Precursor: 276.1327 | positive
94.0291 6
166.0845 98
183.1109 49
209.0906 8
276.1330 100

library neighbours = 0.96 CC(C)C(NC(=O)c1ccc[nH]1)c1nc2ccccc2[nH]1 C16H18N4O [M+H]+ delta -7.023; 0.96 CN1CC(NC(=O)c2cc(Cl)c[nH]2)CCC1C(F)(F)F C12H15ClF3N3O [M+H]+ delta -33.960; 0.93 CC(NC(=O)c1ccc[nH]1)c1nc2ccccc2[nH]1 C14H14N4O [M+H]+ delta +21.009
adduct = [M+H]+
formula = C12H16F3N3O
rdbe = 5
groups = amide; tertiary amine; piperidine; trifluoromethyl
smiles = CN1CC(NC(=O)c2ccc[nH]2)CCC1C(F)(F)F
instrument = Bruker timsTOF Pro 2
collision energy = 20 eV
ccs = 155.5
